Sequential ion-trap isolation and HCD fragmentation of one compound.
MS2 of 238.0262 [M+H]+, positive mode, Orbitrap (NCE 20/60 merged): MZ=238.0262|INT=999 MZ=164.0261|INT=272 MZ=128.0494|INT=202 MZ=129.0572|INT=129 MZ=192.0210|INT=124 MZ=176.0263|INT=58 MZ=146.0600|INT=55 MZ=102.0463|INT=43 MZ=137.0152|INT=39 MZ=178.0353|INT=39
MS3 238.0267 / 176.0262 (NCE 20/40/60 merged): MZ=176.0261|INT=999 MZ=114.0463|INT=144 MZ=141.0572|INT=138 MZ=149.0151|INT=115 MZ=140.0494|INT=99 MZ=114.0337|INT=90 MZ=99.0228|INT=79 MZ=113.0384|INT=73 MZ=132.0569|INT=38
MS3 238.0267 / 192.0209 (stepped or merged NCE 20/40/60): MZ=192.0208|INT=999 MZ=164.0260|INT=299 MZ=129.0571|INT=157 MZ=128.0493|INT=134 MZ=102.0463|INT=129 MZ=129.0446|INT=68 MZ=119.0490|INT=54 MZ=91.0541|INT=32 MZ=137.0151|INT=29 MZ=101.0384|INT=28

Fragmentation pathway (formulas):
C11H9ClNO3+, minus CH2O3 gives C10H7ClN+
C11H9ClNO3+, minus CH2O2 gives C10H7ClNO+
Question: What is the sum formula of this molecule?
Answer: C11H8ClNO3
Question: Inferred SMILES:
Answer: Cn1cc(C(=O)O)c(=O)c2cc(Cl)ccc21
Question: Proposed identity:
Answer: 6-chloro-1-methyl-4-oxo-1,4-dihydroquinoline-3-carboxylic acid
